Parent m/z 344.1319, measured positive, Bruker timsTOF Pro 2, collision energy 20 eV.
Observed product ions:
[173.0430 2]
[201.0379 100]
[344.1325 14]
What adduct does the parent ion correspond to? [M+H]+
What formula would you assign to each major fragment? 201.0379 C12H9OS+
Determine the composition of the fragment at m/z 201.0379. C12H9OS+
What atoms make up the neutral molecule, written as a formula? C19H21NO3S
Which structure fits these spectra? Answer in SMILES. COC(=O)C1CCN(C(=O)c2sccc2-c2ccc(C)cc2)CC1
Molecule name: methyl 1-[3-(4-methylphenyl)thiophene-2-carbonyl]piperidine-4-carboxylate
